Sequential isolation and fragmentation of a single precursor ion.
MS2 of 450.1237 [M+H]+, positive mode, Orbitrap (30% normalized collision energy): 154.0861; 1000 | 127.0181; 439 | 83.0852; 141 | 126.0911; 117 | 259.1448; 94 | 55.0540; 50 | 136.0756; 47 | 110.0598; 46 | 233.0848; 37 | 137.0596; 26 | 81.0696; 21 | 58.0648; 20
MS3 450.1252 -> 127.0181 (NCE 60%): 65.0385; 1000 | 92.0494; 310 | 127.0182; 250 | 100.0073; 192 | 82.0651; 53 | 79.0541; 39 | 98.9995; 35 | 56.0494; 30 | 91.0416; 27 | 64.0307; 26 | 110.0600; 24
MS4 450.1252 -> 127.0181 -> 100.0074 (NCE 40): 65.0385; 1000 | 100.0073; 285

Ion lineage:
C21H25ClN3O4S+ -(C12H22ClN3O3S)-> C9H3O+
Formula: C21H24ClN3O4S
Smiles: CCC1CC(C(=O)Nc2ccc(C)c(S(=O)(=O)Nc3ccc(Cl)cc3)c2)CC(=O)N1
